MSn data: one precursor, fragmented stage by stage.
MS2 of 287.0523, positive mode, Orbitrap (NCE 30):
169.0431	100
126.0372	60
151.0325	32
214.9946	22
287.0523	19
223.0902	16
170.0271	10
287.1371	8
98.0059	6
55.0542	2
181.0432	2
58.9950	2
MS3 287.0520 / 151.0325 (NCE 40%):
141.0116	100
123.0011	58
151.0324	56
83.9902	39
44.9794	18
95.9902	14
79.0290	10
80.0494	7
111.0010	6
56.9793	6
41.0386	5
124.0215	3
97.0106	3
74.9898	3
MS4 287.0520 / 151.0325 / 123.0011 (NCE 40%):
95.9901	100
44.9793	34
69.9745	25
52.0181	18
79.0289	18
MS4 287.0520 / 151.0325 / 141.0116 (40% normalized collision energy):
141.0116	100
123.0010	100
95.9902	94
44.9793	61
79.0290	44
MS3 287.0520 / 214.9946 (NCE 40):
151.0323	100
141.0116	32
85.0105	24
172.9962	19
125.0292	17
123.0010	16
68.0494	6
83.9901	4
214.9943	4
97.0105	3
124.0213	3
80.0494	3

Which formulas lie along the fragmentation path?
C11H15N2O3S2+, minus C4H8O3S gives C7H7N2S+, minus C2H4 gives C5H3N2S+
C11H15N2O3S2+, minus C4H8O gives C7H7N2O2S2+
- Which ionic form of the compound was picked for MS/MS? [M+H]+
- Composition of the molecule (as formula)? C11H14N2O3S2
- SMILES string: O=C(NS(=O)(=O)C1CCC1)c1cnc(C2CC2)s1
